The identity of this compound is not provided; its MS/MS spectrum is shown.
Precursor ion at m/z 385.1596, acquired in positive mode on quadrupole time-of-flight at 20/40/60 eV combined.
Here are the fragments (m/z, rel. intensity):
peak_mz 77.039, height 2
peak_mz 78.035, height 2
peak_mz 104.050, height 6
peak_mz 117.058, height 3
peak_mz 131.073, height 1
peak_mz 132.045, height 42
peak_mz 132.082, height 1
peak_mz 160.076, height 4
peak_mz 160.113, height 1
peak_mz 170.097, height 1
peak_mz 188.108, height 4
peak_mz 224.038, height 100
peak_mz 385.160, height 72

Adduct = [M+H]+
Formula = C21H24N2O3S
Smiles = CCc1cccc2c1N(C(=O)c1ccc(N3CCCS3(=O)=O)cc1)CCC2
Name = 2-[4-(8-ethyl-1,2,3,4-tetrahydroquinoline-1-carbonyl)phenyl]-1lambda6,2-thiazolidine-1,1-dione
